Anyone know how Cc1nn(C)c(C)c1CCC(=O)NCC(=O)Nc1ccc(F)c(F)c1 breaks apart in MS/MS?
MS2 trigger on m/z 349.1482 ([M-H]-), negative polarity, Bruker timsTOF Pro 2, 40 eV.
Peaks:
30-100%: 128.032 [C6H4F2N-]; 185.053 [C8H7F2N2O-] | 5-30%: 163.087 [C9H11N2O-] | 0-5%: 88.020 [C6H2N-]; 97.017
Ion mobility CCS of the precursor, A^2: 179.9
